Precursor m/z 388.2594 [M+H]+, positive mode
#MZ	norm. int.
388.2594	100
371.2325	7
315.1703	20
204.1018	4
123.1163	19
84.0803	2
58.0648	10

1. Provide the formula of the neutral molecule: C22H33N3O3
2. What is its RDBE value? 8
3. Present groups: amide; lactam; secondary amine; benzene ring; piperidine; morpholine
4. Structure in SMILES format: CC1OCC(=O)N(Cc2ccccc2)C1C(=O)NC1CC(C)(C)NC(C)(C)C1
5. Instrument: Orbitrap ID-X
6. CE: NCE 20
